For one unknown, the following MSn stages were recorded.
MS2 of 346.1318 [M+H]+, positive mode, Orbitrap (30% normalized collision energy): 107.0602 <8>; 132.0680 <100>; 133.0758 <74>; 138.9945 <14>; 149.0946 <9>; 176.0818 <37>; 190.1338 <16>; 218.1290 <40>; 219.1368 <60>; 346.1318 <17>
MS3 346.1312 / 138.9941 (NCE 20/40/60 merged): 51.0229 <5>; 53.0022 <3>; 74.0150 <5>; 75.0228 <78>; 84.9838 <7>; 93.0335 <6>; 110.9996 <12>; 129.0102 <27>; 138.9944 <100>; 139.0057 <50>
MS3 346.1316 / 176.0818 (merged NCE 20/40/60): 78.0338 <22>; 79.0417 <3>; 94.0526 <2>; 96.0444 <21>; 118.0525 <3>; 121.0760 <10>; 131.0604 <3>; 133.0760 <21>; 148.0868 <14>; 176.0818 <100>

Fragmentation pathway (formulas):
C18H21ClN3O2+, minus C9H11ClO gives C9H10N3O+
{"formula": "C18H20ClN3O2", "smiles": "C1C(NC(=O)C(C)(C)Oc2ccc(Cl)cc2)CN1c1ccccn1"}
